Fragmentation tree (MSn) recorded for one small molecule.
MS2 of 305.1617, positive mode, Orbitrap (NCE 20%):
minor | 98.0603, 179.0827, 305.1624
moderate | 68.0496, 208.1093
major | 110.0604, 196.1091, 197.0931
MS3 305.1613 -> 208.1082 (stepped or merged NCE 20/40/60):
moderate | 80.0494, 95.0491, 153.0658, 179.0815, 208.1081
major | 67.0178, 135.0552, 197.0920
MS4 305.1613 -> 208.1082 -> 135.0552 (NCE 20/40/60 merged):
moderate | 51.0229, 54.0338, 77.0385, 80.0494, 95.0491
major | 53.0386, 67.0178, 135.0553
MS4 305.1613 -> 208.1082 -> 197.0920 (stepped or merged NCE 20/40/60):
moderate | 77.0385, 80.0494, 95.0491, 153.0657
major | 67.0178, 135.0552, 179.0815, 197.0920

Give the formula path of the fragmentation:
C15H21N4O3+ -(C5H7NO)-> C10H14N3O2+ -(C3H7NO)-> C7H7N2O+
What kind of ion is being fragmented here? [M+H]+. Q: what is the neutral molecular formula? C15H20N4O3. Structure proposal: Cc1noc(C)c1CNC(=O)c1n[nH]c2c1CC(C)OC2C.
